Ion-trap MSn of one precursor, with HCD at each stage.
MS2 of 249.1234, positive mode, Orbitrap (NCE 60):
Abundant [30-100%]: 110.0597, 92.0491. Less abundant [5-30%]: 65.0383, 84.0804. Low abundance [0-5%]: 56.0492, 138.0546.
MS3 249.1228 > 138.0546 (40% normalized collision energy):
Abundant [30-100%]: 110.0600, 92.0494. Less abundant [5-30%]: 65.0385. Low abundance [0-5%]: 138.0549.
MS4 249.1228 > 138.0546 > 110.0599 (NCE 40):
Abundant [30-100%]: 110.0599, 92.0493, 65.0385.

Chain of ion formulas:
C13H17N2O3+ -(C6H9NO)-> C7H8NO2+ -(CO)-> C6H8NO+
Identify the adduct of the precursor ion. [M+H]+
Which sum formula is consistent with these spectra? C13H16N2O3
Resolved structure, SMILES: Cc1cccc(C(=O)N2CCCCC2C(=O)O)n1
